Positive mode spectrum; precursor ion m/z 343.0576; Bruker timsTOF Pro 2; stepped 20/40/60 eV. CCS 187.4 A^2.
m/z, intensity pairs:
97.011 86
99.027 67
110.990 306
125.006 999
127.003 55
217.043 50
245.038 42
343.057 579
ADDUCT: [M+H]+
FORMULA: C17H14N2O2S2
SMILES: Cc1ccsc1C(=O)Nc1ccc(NC(=O)c2cccs2)cc1
